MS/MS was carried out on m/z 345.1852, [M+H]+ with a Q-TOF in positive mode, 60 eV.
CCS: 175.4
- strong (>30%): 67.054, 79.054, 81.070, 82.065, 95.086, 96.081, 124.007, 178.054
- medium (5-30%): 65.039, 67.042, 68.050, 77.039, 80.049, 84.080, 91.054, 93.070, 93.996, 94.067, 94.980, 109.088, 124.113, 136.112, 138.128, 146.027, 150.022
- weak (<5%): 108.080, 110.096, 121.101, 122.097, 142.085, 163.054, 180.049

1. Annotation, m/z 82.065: C5H8N+
2. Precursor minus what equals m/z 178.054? C10H17NO
3. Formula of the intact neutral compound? C16H28N2O4S
4. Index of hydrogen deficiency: 4
5. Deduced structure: COC(=O)C1CCN(S(=O)(=O)N2C(C)CC3CCCCC32)CC1
